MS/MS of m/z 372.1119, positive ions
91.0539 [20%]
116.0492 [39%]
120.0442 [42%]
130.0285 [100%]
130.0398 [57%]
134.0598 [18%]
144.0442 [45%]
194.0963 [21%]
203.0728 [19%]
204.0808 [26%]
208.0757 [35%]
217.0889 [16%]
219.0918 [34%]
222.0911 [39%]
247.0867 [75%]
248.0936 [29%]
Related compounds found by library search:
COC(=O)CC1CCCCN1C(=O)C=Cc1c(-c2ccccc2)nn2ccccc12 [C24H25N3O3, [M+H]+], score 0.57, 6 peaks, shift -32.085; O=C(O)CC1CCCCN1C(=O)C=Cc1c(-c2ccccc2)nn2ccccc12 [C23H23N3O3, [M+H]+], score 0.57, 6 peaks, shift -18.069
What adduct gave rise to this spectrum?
[M+H]+
What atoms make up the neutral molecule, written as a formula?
C17H17N5O3S
Precursor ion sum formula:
C17H18N5O3S+
Seeing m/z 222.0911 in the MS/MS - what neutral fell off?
C2H6N4O2S
Annotated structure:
Cc1cc(S(N)(=O)=O)cc(NC(=O)c2cccc(-n3ccnn3)c2)c1C
Instrument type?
Orbitrap ID-X
Energy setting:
60% (normalized)
